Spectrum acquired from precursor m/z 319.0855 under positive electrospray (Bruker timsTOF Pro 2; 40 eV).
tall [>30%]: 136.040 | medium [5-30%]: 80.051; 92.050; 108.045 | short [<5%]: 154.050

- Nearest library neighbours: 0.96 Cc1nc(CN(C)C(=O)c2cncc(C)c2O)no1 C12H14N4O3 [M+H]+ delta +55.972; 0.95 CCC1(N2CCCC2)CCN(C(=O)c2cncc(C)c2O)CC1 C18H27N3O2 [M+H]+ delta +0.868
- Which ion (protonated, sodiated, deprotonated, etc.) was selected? [M+H]+
- Monoisotopic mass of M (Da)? 318.0771
- Determine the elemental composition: C16H15ClN2O3
- Which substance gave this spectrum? 5-(8-chloro-2-methyl-3,4-dihydro-2H-1,4-benzoxazine-4-carbonyl)-2-methyl-1,4-dihydropyridin-4-one
- Proposed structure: Cc1cc(=O)c(C(=O)N2CC(C)Oc3c(Cl)cccc32)c[nH]1
